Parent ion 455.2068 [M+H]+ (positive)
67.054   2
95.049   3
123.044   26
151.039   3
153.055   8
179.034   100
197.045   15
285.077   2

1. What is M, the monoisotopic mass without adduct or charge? 454.1992
2. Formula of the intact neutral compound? C26H30O7
3. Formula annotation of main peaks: 197.045 C9H9O5+; 179.034 C9H7O4+; 123.044 C7H7O2+
4. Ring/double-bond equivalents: 12
5. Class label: Phenylpropanoids and polyketides > Flavonoids > Flavans
6. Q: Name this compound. Kushenol I
7. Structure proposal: COc1cc(O)c(CC(CC=C(C)C)C(=C)C)c2c1C(=O)C(O)C(c1ccc(O)cc1O)O2
8. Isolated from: Sophora flavescens, Megaselia flavescens, Gentiana straminea, Gentiana macrophylla
9. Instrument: Orbitrap ID-X
10. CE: NCE 60%
